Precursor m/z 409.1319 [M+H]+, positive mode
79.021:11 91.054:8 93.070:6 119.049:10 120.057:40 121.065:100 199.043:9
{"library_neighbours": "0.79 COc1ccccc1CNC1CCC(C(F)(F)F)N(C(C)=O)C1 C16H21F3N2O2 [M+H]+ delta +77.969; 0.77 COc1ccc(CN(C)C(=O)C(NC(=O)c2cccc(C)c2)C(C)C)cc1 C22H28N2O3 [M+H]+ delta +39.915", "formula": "C20H24O7S", "fragments": "199.043 C9H11O3S+; 121.065 C8H9O+; 120.057 C8H8O+; 119.049 C8H7O+; 91.054 C7H7+", "groups": "carboxylic acid; benzene ring", "name": "Tesaglitazar", "smiles": "CCOC(Cc1ccc(OCCc2ccc(OS(C)(=O)=O)cc2)cc1)C(=O)O", "instrument": "Orbitrap ID-X", "collision_energy": "NCE 60"}
